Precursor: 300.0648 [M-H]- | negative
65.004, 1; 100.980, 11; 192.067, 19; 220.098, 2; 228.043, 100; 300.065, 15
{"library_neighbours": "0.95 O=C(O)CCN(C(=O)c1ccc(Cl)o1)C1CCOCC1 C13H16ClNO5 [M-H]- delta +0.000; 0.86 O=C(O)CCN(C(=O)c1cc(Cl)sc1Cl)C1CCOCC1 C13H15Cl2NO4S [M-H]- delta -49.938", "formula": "C13H16ClNO5", "precursor_ion": "C13H15ClNO5-", "fragments": "228.043 C10H11ClNO3-; 192.067 C10H10NO3-; 100.980 C4H2ClO-", "smiles": "O=C(O)CCN(CC1CCCO1)C(=O)c1ccc(Cl)o1", "instrument": "Bruker timsTOF Pro 2", "collision_energy": "20/40/60 eV combined", "ccs": "171.7"}
